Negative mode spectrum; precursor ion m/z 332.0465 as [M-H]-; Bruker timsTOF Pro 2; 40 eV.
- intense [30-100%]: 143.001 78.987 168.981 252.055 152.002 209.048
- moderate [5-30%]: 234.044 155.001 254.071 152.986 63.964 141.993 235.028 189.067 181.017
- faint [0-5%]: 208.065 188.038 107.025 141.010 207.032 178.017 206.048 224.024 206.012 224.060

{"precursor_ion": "C12H15ClN3O4S-", "fragments": "252.055 C11H11ClN3O2-; 168.981 C6H2ClN2O2-; 152.002 C6H3ClN3-; 143.001 C5H4ClN2O-; 78.987 CH3O2S-", "formula": "C12H16ClN3O4S", "smiles": "CS(=O)(=O)N1CCCCC1C(=O)Nc1ncc(Cl)cc1O", "name": "N-(5-chloro-3-hydroxypyridin-2-yl)-1-methanesulfonylpiperidine-2-carboxamide"}
